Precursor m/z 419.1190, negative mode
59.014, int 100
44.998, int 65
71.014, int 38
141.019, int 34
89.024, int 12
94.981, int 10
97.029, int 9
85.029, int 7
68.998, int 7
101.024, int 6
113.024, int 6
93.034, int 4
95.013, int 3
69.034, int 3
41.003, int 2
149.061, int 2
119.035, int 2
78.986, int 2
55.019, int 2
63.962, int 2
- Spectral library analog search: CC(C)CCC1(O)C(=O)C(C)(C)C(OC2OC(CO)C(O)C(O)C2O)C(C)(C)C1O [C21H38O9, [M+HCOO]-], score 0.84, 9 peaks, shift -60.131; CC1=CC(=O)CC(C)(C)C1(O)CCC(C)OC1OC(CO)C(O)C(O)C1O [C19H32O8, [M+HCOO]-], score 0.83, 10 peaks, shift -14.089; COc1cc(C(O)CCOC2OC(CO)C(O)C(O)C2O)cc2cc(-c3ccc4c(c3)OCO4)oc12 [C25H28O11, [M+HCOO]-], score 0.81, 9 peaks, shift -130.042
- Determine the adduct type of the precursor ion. [M+HCOO]-
- Composition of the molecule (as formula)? C16H22O10
- Which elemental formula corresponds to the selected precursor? C17H23O12-
- Any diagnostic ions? 113.024 = hexuronic-acid or hexose ring fragment, 59.014 = acetate or sugar cross-ring ion
- Identify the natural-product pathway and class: Terpenoids; Monoterpenoids; Secoiridoid monoterpenoids
- What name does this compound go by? Swertiamarin
- Top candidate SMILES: C=CC1C(OC2OC(CO)C(O)C(O)C2O)OC=C2C(=O)OCCC21O
- Source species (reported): Swertia japonica, Gentiana lutea and 35 more
- Which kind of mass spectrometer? Orbitrap ID-X
- Energy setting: 60% (normalized)
